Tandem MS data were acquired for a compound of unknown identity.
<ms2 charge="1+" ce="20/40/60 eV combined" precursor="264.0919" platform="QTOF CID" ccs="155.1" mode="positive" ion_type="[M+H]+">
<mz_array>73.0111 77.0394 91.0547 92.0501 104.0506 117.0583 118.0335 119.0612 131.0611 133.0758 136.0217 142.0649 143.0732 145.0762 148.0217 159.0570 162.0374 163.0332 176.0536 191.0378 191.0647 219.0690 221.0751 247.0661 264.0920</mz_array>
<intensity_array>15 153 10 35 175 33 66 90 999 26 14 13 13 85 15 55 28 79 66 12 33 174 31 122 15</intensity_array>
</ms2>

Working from [M+H]+: M = 264.0919 - 1.0073 = 263.0846 Da.
Mass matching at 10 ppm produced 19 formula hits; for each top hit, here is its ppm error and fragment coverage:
C11H13N5OS +2.1 ppm, 100%
C13H14ClN3O +7.9 ppm, 88%
C12H14N3O2P +8.6 ppm, 87%
The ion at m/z 118.0335 discriminates the candidates: C11H13N5OS gives C4H8NOS+, while C13H14ClN3O offers no subformula.
Given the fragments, C11H13N5OS is the most plausible formula (+2.1 ppm; RDBE 8).
Interpretation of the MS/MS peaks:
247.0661 C11H11N4OS+, loss of ammonia (H3N)
219.0690 C10H11N4S+, loss of formamide (or NH3 + CO) (CH3NO)
118.0335 C4H8NOS+, loss of C7H6N4
77.0394 C6H5+, loss of C5H9N5OS; phenyl
Each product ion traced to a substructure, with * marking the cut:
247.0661 *C(=O)C(C)SCc1nnnn1-c1ccccc1
219.0690 *C(C)SCc1nnnn1-c1ccccc1
118.0335 *CSC(C)C(N)=O
77.0394 *c1ccccc1
What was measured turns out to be C(N)(=O)C(C)SCc1nnnn1-c1ccccc1, i.e. C11H13N5OS.
